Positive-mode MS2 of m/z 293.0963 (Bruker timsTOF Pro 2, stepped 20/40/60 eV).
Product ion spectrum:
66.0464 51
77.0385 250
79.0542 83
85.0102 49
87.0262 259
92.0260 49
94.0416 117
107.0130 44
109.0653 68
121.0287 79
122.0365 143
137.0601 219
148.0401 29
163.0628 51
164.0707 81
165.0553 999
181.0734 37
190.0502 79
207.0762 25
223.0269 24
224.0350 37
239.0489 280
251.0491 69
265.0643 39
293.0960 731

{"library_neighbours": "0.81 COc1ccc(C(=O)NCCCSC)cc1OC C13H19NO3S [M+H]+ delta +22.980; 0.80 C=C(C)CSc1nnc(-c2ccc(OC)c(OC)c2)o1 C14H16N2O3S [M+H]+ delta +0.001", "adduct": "[M+H]+", "candidate_formulas": "C14H16N2O3S (+2.9 ppm), C12H13FN6S (-5.5 ppm), C15H9FN6 (+6.0 ppm); 47 CHNOPSFCl formulas within 10 ppm", "formula": "C14H16N2O3S", "precursor_ion": "C14H17N2O3S+", "fragments": "239.0489 C10H11N2O3S+; 190.0502 C10H8NO3+; 137.0601 C8H9O2+; 122.0365 C7H6O2+; 94.0416 C6H6O+; 87.0262 C4H7S+; 79.0542 C6H7+; 77.0385 C6H5+", "smiles": "C=CCCSc1nnc(-c2ccc(OC)c(OC)c2)o1"}
